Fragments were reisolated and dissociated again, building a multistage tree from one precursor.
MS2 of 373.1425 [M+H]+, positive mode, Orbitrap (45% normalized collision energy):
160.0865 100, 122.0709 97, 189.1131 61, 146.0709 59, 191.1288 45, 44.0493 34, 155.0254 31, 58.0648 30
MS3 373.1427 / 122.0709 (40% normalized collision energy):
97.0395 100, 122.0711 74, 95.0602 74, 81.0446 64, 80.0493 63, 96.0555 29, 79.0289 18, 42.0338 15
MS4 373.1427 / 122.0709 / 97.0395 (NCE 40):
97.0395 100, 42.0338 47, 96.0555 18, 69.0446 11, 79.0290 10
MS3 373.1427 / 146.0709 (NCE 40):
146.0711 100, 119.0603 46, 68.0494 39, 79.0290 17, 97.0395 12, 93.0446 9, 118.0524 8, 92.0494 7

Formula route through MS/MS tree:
C19H22ClN4O2+, minus C13H14ClNO2 gives C6H8N3+
C19H22ClN4O2+, minus C11H14ClNO2 gives C8H8N3+
1. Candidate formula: C19H21ClN4O2
2. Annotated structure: Cc1cc(OCC(=O)N2CC3CN(c4ncccn4)CC3C2)ccc1Cl
